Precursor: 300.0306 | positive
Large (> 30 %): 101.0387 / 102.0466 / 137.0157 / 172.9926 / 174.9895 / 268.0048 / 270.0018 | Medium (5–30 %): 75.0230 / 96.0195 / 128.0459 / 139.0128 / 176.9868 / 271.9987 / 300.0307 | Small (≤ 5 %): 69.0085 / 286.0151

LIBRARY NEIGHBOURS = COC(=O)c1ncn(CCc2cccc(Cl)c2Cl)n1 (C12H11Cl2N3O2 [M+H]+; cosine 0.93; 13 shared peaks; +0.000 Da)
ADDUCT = [M+H]+
FORMULA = C12H11Cl2N3O2
FRAGMENTS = 268.0048 C11H8Cl2N3O+; 172.9926 C8H7Cl2+; 137.0157 C8H6Cl+; 128.0459 C4H6N3O2+; 102.0466 C8H6+; 101.0387 C8H5+; 96.0195 C3H2N3O+; 75.0230 C6H3+
RDBE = 8
SMILES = COC(=O)c1ncn(CCc2cc(Cl)cc(Cl)c2)n1
INSTRUMENT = Bruker timsTOF Pro 2
COLLISION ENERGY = 20/40/60 eV combined
CCS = 164.5
